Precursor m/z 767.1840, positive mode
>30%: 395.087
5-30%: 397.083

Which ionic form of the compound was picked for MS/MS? [2M+Na]+. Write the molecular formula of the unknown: C19H20N2O2S2. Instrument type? Bruker timsTOF Pro 2. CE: 60 eV. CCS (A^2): 265.9.
